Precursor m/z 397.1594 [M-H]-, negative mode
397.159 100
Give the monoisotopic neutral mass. 398.1664. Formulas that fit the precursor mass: C22H26N2O3S (+0.7 ppm), C15H26N8OS2 (-1.1 ppm), C18H30F3O2PS (+2.6 ppm), C17H21F3N6O2 (-2.8 ppm); 58 CHNOPSFCl formulas within 5 ppm. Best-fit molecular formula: C22H26N2O3S. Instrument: Orbitrap ID-X. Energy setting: NCE 20.
